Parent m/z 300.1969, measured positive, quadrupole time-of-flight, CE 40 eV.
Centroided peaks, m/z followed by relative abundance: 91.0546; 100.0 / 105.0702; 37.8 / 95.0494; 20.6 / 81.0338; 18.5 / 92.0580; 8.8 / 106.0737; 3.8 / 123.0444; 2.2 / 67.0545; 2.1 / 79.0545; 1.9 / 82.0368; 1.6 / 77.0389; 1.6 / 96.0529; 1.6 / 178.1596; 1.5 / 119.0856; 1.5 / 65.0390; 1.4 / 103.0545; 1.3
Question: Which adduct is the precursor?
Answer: [M+H]+
Question: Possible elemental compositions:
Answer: C11H27ClFN5O (+2.7 ppm), C19H25NO2 (+3.7 ppm), C16H29NO2S (-7.6 ppm); 14 CHNOPSFCl formulas within 10 ppm
Question: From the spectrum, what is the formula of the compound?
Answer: C19H25NO2
Question: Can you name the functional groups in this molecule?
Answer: amide, benzene ring, furan
Question: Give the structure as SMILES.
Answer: CC(C)C(CNC(=O)CCc1ccoc1)Cc1ccccc1
Question: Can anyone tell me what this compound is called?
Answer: N-(2-benzyl-3-methylbutyl)-3-(furan-3-yl)propanamide
